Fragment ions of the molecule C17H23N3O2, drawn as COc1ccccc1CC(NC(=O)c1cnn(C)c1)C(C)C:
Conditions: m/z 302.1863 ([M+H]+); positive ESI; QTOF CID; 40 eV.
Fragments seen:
83.061 | 4.6 = C4H7N2+ / 91.055 | 72.0 = C7H7+ / 93.071 | 9.5 = C7H9+ / 109.040 | 100.0 = C5H5N2O+ / 121.066 | 52.6 = C8H9O+ / 126.067 | 11.8 = C5H8N3O+
